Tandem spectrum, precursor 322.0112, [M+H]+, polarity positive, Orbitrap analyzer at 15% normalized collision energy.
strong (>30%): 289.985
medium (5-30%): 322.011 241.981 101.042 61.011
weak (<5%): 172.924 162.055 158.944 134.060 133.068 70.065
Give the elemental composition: C11H16BrNO3S. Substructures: amide; methoxy; thioether; furan; aryl bromide. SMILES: COC(CCSC)CNC(=O)c1ccc(Br)o1.
